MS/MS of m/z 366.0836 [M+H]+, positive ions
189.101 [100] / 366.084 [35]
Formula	C15H13F2N5O2S
Groups	sulfonamide; benzene ring; pyrazole; aryl fluoride
Smiles	Fc1cc(F)ccc1S(=O)(=O)Nc1cc(C)nn1-c1ccc(C)nn1
Name	2,4-difluoro-N-[3-methyl-1-(6-methylpyridazin-3-yl)-1H-pyrazol-5-yl]benzene-1-sulfonamide
Instrument	Bruker timsTOF Pro 2
Collision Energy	20 eV
Ccs	175.4
